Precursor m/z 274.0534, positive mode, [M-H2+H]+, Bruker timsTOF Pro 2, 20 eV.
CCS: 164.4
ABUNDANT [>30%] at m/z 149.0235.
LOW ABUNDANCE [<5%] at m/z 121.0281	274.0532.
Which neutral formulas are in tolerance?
C14H13NO3S (+0.6 ppm), C7H19ClN3O2PS (-2.3 ppm), C9H13F4NO2S (+5.3 ppm); 36 CHNOPSFCl formulas within 10 ppm
Anyone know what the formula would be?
C14H13NO3S
From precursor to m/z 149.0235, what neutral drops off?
C6H7NS
SMILES:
c1(CCNC(=O)c2cccc(C(=O)O)c2)ccsc1
Which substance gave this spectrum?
3-{[2-(thiophen-3-yl)ethyl]carbamoyl}benzoic acid
